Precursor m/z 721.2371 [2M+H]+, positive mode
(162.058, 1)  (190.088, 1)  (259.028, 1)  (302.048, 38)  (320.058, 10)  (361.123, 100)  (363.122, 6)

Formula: C18H20N2O4S
Fragments: 302.048 C15H12NO4S+
Groups: amide, sulfone, benzene ring
Smiles: CCN(C)C(=O)c1cccc(C(=O)Nc2ccc(S(C)(=O)=O)cc2)c1
Instrument: Bruker timsTOF Pro 2
Collision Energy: stepped 20/40/60 eV
Ccs: 200.1
